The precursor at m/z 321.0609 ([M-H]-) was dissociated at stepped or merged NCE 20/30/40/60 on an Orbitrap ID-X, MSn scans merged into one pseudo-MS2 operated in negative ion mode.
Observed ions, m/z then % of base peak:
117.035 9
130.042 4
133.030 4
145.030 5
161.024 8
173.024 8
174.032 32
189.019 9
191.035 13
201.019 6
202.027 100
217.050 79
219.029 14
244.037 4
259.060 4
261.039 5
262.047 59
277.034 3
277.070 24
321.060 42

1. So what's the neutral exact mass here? 322.0689
2. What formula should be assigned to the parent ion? C15H13O8-
3. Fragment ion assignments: 277.070 C14H13O6-; 262.047 C13H10O6-; 219.029 C11H7O5-; 217.050 C12H9O4-; 202.027 C11H6O4-; 191.035 C10H7O4-; 189.019 C10H5O4-; 174.032 C10H6O3-
4. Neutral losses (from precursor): CO2 (carbon dioxide) to 277.070
5. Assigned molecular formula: C15H14O8
6. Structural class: Benzopyrans / 1-benzopyrans
7. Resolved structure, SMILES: COC(=O)c1c(O)c(O)cc2oc3c(c(=O)c12)COC(C)(O)C3
